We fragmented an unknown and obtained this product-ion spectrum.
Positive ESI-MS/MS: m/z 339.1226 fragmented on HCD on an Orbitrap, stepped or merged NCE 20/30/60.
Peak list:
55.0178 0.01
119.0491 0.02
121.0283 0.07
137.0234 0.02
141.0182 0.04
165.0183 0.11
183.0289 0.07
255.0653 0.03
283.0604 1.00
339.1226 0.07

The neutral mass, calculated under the [M+H]+ assumption, is 339.1226 - 1.0073 = 338.1153 Da.
Mass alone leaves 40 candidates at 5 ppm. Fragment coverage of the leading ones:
C9H22F3N4O2PS 0.0 ppm, 94%
C20H18O5 -0.3 ppm, 100%
C18H20F2O2S +0.3 ppm, 100%
C10H16F2N6O5 +0.9 ppm, 92%
Tie-break: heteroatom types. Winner C20H18O5 (-0.3 ppm, RDBE 12); runner-up C18H20F2O2S needs more element kinds.
Which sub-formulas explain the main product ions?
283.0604 C16H11O5+, loss of butene (C4H8)
255.0653 C15H11O4+, loss of C5H8O
Biosynthetic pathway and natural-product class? Shikimates and Phenylpropanoids; Isoflavonoids
The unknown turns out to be Wighteone; its formula is C20H18O5 and its SMILES is CC(C)=CCc1c(O)cc2occ(-c3ccc(O)cc3)c(=O)c2c1O.
